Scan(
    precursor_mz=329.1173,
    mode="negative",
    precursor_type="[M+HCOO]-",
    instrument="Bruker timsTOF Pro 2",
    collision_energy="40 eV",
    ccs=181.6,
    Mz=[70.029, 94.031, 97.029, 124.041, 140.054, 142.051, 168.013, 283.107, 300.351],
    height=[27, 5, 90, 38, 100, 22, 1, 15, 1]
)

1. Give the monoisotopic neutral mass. 284.1195
2. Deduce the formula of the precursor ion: C14H21N2O5S-
3. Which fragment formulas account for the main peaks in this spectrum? 142.051 C6H8NO3-, 140.054 C7H10NS-, 124.041 C6H6NO2-, 97.029 C5H5O2-, 70.029 C3H4NO-
4. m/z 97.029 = C5H5O2-
5. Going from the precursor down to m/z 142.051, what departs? C8H13NO2S
6. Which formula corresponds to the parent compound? C13H20N2O3S
7. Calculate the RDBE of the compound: 5
8. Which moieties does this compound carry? amide; alcohol; thiazole
9. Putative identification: 2-tert-butyl-N-[(1R,3R,4S)-3,4-dihydroxycyclopentyl]-1,3-thiazole-5-carboxamide
10. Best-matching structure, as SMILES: CC(C)(C)c1ncc(C(=O)NC2CC(O)C(O)C2)s1
